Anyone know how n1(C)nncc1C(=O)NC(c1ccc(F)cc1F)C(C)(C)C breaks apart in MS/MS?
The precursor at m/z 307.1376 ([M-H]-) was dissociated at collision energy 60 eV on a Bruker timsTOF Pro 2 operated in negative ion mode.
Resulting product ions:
Peak m/z;abundance
93.013;1.00
101.039;0.08
120.026;0.10
136.020;0.23
140.017;0.09
145.022;0.08
146.042;0.11
147.026;0.07
149.028;0.42
152.032;0.38
159.037;0.76
160.020;0.81
162.035;0.17
184.077;0.53
187.033;0.38
201.048;0.15
CCS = 179.8
